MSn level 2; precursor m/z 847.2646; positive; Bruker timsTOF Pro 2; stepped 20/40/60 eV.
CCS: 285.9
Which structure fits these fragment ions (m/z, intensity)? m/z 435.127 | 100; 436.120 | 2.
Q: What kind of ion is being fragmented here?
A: [2M+Na]+
Q: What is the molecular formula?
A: C21H21FN4O2S
Q: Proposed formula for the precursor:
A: C42H42F2N8NaO4S2+
Q: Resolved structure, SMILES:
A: Cc1cc(NC(=O)c2cccc(F)c2)sc1C(=O)N1CCC(c2nccn2C)C1
